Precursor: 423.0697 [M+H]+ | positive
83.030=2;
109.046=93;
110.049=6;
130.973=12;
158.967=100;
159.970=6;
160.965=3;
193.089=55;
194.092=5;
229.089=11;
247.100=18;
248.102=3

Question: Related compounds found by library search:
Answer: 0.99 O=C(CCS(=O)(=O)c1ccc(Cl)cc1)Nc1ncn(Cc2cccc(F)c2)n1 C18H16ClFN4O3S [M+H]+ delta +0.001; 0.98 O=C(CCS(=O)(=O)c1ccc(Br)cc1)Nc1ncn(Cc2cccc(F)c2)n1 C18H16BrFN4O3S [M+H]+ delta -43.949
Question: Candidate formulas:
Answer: C18H16ClFN4O3S (+2.0 ppm), C8H20Cl2F3N6O4P (+2.7 ppm), C15H14ClF3N4O5 (+4.6 ppm), C14H18F4O8S (-8.1 ppm); 303 CHNOPSFCl formulas within 10 ppm
Question: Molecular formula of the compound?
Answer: C18H16ClFN4O3S
Question: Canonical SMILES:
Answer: c1ccc(F)cc1Cn1cnc(NC(=O)CCS(=O)(=O)c2ccccc2Cl)n1
Question: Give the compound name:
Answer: 3-(2-chlorobenzenesulfonyl)-N-{1-[(3-fluorophenyl)methyl]-1H-1,2,4-triazol-3-yl}propanamide
Question: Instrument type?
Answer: Bruker timsTOF Pro 2
Question: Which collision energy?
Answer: 40 eV
Question: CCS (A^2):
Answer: 198.5
